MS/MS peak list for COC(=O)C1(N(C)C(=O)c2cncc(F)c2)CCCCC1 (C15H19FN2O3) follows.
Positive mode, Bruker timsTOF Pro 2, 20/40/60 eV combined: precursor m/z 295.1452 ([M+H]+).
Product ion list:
{"mz": [295.1459,98.0405,155.0621,126.0356,81.0702,78.0344,96.0248,97.0325,235.1247,71.0297,124.0198], "intensity": [100,61,55,22,7,5,5,4,3,3,3]}
